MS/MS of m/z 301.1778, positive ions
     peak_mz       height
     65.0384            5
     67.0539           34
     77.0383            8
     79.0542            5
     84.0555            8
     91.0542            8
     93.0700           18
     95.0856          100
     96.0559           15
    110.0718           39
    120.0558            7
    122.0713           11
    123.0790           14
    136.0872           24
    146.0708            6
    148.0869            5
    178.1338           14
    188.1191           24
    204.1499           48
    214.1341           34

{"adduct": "[M+H]+", "formula": "C15H20N6O", "smiles": "CC(C(=O)Nc1cc(C2CC3CCC2C3)[nH]n1)n1cncn1", "name": "N-(5-{bicyclo[2.2.1]heptan-2-yl}-1H-pyrazol-3-yl)-2-(1H-1,2,4-triazol-1-yl)propanamide", "instrument": "Bruker timsTOF Pro 2", "collision_energy": "60 eV", "ccs": "178.7"}
